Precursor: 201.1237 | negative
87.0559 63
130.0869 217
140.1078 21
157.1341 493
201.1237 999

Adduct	[M-H]-
Neutral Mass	202.1317
Formula	C9H18N2O3
Class	Carboxylic acids and derivatives / Amino acids, peptides, and analogues
Np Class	Amino acids and Peptides; Small peptides; Dipeptides
Name	l-alanyl-l-leucine
Smiles	CC(C)CC(NC(=O)C(C)N)C(=O)O
Reported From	Streptomyces chrestomyceticus, Panax ginseng
Instrument	Orbitrap ID-X
Collision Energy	NCE 20
